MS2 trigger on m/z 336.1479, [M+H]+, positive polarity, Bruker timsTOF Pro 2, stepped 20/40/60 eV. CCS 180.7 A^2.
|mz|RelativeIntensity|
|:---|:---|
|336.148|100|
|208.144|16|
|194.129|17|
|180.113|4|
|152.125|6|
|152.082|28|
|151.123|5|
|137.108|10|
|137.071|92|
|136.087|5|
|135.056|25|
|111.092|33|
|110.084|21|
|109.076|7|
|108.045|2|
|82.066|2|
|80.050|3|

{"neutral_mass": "335.1401", "formula": "C17H22ClN3O2", "fragments": "208.144 C11H18N3O+, 194.129 C10H16N3O+, 152.082 C7H10N3O+, 137.071 C7H9N2O+, 135.056 C7H7N2O+, 111.092 C6H11N2+, 110.084 C6H10N2+, 109.076 C6H9N2+", "smiles": "CCC(CNC(=O)c1c(C)nn(C)c1C)Oc1ccccc1Cl"}
